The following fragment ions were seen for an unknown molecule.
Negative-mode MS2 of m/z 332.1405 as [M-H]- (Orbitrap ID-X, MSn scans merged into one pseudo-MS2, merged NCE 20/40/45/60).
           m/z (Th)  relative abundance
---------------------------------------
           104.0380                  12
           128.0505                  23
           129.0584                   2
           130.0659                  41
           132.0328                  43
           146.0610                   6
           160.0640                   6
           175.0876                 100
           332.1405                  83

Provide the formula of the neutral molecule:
C20H19N3O2
Tentative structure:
CC(C)c1nc2cc(NC(=O)Cc3c[nH]c4ccccc34)ccc2o1
